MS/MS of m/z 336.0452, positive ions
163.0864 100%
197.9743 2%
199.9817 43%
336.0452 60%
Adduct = [M+H]+
Formula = C13H14BrN5O
Smiles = O=c1cc(C2CC2)ncn1CCNc1ncc(Br)cn1
Instrument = Orbitrap ID-X
Collision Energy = NCE 20%
